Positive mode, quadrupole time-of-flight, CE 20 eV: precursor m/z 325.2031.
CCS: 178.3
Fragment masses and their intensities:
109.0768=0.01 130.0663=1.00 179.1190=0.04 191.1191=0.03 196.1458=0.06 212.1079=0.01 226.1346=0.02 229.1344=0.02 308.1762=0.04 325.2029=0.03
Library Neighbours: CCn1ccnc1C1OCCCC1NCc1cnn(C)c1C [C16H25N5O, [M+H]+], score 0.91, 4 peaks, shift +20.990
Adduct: [M+H]+
Candidate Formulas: C19H24N4O (+2.5 ppm), C14H30FN2O3P (-6.1 ppm), C14H24F4N4 (+6.5 ppm), C16H30F2O2S (+7.3 ppm), C17H34Cl2O (-8.8 ppm); 24 CHNOPSFCl formulas within 10 ppm
Formula: C19H24N4O
Precursor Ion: C19H25N4O+
Fragments: 308.1762 C19H22N3O+, 196.1458 C10H18N3O+, 179.1190 C10H15N2O+, 130.0663 C9H8N+
Smiles: CCn1cc(C2OCCCC2NCc2cccc3cc[nH]c23)cn1
Name: (2R,3S)-2-(1-ethyl-1H-pyrazol-4-yl)-N-[(1H-indol-7-yl)methyl]oxan-3-amine
